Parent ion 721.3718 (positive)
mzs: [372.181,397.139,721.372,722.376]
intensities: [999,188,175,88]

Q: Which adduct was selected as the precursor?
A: [2M+Na]+
Q: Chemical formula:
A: C20H23N5O
Q: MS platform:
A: Bruker timsTOF Pro 2
Q: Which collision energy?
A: 20 eV
Q: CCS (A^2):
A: 255.8
